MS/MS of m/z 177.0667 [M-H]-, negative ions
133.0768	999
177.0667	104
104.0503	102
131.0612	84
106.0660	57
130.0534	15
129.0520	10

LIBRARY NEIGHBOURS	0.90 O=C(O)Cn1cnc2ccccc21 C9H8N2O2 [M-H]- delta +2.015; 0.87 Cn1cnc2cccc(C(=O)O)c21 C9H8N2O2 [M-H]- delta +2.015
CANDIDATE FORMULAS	C9H10N2O2 (-1.4 ppm), C4H11ClN6 (+3.4 ppm)
FORMULA	C9H10N2O2
FRAGMENTS	133.0768 C8H9N2-; 131.0612 C8H7N2-; 106.0660 C7H8N-; 104.0503 C7H6N-
SMILES	Nc1ncc2c(c1C(=O)O)CCC2
INSTRUMENT	Orbitrap ID-X, MSn scans merged into one pseudo-MS2
COLLISION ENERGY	NCE 20/30/40/60 merged
